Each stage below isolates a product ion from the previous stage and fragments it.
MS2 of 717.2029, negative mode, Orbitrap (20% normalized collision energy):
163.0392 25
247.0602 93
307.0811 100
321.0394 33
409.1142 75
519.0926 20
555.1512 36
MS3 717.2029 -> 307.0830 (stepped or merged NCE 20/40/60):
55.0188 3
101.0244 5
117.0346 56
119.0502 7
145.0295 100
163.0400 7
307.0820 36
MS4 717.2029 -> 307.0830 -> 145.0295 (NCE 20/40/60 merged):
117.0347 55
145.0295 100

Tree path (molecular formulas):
C34H37O17- -(C19H22O10)-> C15H15O7- -(C6H10O5)-> C9H5O2-
1. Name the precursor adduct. [M-H]-
2. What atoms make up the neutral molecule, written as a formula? C34H38O17
3. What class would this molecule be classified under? Organic oxygen compounds / Organooxygen compounds
4. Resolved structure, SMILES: COc1cc(-c2c(C)cc(OC3OC(CO)C(O)C(O)C3O)cc2OC2OC(CO)C(O)C(O)C2OC(=O)C=Cc2ccc(O)cc2)oc(=O)c1
5. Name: Aloenin B
6. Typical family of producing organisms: Asphodelaceae
